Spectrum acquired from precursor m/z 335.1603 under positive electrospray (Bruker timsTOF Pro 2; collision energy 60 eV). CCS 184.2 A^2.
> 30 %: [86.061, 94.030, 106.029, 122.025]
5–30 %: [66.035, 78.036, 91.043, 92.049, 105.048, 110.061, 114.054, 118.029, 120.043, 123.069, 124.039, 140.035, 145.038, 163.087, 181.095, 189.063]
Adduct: [M+NH4]+
Neutral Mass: 317.1263
Formula: C17H19NO5
Precursor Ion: C17H23N2O5+
Fragments: 124.039 C6H6NO2+; 123.069 C7H9NO+; 122.025 C6H4NO2+; 120.043 C7H6NO+; 106.029 C6H4NO+; 94.030 C5H4NO+; 92.049 C6H6N+; 91.043 C6H5N+
Groups: carboxylic acid, amide, methoxy, benzene ring, furan
Smiles: CCc1oc(C(=O)Nc2cc(COC)cc(C(=O)O)c2)cc1C
